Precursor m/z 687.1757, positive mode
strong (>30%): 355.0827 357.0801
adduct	[2M+Na]+
formula	C17H17ClN2O3
instrument	Bruker timsTOF Pro 2
collision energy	40 eV
ccs	276.0
